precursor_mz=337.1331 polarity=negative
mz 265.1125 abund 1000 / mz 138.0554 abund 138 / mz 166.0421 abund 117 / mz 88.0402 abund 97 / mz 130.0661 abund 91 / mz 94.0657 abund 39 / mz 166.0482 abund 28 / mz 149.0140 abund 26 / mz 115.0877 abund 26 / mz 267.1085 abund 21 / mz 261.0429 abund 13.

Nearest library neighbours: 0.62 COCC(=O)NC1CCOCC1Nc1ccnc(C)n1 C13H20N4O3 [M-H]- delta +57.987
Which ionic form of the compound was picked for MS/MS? [M-H]-
What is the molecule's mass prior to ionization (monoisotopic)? 338.1397
MolecularFormula: C17H23ClN2O3
Assign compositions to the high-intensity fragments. 265.1125 C14H18ClN2O-, 166.0421 C9H9ClN-, 138.0554 C7H8NO2-, 130.0661 C9H8N-, 94.0657 C6H8N-, 88.0402 C3H6NO2-
Output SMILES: C(NC(=O)COC)(C(=O)NC1CC1c1cccc(Cl)c1)C(C)C
MS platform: Bruker timsTOF Pro 2
Energy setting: 40 eV
CCS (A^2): 184.4
